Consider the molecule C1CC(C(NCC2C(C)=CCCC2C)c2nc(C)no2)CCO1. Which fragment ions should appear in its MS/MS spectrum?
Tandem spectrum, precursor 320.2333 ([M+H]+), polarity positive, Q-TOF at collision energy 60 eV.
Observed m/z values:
(69.0705 5) (77.0390 18) (79.0549 57) (81.0704 100) (82.0657 20) (93.0706 6) (95.0861 19) (97.0652 78) (99.0809 16) (110.0969 13)
(123.1173 9) (128.1075 58)
Ion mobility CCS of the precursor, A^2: 177.5
